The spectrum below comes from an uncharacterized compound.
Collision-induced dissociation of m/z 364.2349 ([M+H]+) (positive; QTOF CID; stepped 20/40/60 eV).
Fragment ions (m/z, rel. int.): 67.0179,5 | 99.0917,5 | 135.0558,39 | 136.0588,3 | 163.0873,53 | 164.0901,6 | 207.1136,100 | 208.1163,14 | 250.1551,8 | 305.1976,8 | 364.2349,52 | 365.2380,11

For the [M+H]+ case the neutral comes to 364.2349 - 1.0073 = 363.2276 Da.
Got 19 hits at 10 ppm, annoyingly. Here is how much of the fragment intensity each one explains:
C15H30FN5O4 -1.5 ppm, 77%
C18H29N5O3 +1.6 ppm, 90%
C16H31F2N5S +2.2 ppm, 56%
Most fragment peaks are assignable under C18H29N5O3, so it is kept (+1.6 ppm, RDBE 7).
My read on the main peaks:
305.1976 C16H25N4O2+, loss of C2H5NO
250.1551 C13H20N3O2+, loss of C5H10N2O
207.1136 C11H15N2O2+, loss of C7H15N3O
163.0873 C9H11N2O+, loss of C9H19N3O2
135.0558 C7H7N2O+, loss of C11H23N3O2
Assign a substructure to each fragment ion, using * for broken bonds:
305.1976 *CN1CCN(C(=O)c2nn(CC)c3c2CC(C)OC3C)CC1
207.1136 *C(=O)c1nn(CC)c2c1CC(C)OC2C
Answer: C18H29N5O3, CCn1nc(C(=O)N2CCN(CC(=O)NC)CC2)c2c1C(C)OC(C)C2
